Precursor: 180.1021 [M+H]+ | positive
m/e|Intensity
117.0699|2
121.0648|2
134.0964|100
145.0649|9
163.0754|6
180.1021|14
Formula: C10H13NO2
Fragments: 163.0754 C10H11O2+; 145.0649 C10H9O+; 134.0964 C9H12N+
Smiles: Cc1cccc(CC(N)C(=O)O)c1
Name: 3-Methyl-L-phenylalanine
Instrument: Orbitrap ID-X
Collision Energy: NCE 15%
